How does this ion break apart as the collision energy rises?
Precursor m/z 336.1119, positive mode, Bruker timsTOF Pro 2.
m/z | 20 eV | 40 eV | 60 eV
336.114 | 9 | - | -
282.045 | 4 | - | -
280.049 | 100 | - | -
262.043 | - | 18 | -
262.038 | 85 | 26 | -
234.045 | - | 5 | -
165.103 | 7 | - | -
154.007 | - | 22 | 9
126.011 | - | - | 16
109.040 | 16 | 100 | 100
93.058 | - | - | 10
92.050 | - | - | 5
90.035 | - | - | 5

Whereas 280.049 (C12H11ClN3O3+) is the most intense fragment under gentle conditions, 109.040 (C5H5N2O+) prevails under harsh ones.
- Identify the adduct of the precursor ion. [M+H]+
- Annotate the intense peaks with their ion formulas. 280.049 C12H11ClN3O3+; 262.038 C12H9ClN3O2+; 126.011 C6H5ClN+; 109.040 C5H5N2O+; 93.058 C6H7N+
- Deduce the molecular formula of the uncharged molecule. C16H18ClN3O3
- Suggested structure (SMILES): Cc1c(C(=O)Nc2ccc(Cl)c(C(=O)O)c2)cnn1C(C)(C)C
